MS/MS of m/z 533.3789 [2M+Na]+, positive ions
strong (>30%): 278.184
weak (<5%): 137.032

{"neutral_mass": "255.1947", "formula": "C13H25N3O2", "fragments": "278.184 C13H25N3NaO2+", "smiles": "CNC(=O)CNC(=O)NC1CCC(C)(C)CC1C", "instrument": "Bruker timsTOF Pro 2", "collision_energy": "stepped 20/40/60 eV", "ccs": "243.6"}
